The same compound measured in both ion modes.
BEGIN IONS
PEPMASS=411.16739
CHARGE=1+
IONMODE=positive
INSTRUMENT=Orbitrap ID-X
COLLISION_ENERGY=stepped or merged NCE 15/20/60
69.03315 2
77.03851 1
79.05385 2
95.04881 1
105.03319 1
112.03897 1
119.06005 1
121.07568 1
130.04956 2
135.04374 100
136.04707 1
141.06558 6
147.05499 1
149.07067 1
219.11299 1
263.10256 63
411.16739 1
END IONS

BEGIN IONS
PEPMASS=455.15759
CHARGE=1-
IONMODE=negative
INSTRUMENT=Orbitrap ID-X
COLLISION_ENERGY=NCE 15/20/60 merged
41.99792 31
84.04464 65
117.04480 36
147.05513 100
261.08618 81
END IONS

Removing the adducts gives 410.1601 from 411.16739 as [M+H]+; 410.1594 from 455.15759 as [M+HCOO]-.
{"formula": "C21H22N4O5", "fragments": "from the [M+HCOO]- precursor, 41.99792 CNO-", "smiles": "O=C(CCCNC(=O)N1CC(=O)Nc2ccccc21)NCc1ccc2c(c1)OCO2"}
